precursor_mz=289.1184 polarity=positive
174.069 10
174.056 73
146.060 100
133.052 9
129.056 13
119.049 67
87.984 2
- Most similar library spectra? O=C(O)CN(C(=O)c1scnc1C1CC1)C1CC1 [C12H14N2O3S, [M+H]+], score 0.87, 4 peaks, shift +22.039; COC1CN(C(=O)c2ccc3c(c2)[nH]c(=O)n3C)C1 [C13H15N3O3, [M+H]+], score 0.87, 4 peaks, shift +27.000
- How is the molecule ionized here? [M+H]+
- Which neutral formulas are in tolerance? C15H16N2O4 (+0.4 ppm), C10H16F4N2O3 (+4.9 ppm), C18H15F3 (-5.1 ppm), C11H22ClFO5 (-9.9 ppm); 38 CHNOPSFCl formulas within 10 ppm
- Which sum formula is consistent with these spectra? C15H16N2O4
- Label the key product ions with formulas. 174.056 C10H8NO2+, 146.060 C9H8NO+
- Structure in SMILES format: COc1ccc2[nH]c(C(=O)NC3CC(C(=O)O)C3)cc2c1
- Instrument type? Bruker timsTOF Pro 2
- Collision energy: 40 eV
- Collision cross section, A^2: 169.9
